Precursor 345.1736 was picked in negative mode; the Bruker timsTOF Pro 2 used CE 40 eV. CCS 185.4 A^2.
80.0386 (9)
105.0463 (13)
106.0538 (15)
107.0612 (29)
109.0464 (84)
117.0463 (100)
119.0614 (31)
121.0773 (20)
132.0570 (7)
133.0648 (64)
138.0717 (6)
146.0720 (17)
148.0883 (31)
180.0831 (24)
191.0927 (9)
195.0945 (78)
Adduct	[M-H]-
Formula	C18H23FN4O2
Fragments	195.0945 C10H12FN2O-, 180.0831 C10H11FNO-, 148.0883 C8H10N3-, 133.0648 C9H9O-, 119.0614 C7H7N2-, 117.0463 C7H5N2-, 109.0464 C7H6F-, 107.0612 C6H7N2-
Smiles	COC1CC(c2ncc[nH]2)N(CC(=O)NCc2ccc(C)c(F)c2)C1
